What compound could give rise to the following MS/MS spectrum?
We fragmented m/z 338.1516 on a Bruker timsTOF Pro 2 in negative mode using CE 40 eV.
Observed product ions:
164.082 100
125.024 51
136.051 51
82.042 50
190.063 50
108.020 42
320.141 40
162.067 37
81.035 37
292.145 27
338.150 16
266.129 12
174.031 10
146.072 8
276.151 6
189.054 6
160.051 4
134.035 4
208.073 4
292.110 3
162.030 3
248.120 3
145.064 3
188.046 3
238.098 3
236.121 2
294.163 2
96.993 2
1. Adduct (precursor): [M-H]-
2. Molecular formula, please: C19H21N3O3
3. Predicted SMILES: n1(C2CCCc3ccccc32)nccc1NC(=O)C1CCC1C(=O)O
